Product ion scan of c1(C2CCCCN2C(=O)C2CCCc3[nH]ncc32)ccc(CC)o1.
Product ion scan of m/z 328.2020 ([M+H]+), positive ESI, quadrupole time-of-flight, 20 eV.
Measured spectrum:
dominant (over 30%): [163.1124]
intermediate (5 to 30%): [84.0810	121.0768	148.1125	151.0869	166.0980	232.1441	328.2019]
minor (up to 5%): [180.1392]
CCS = 178.8
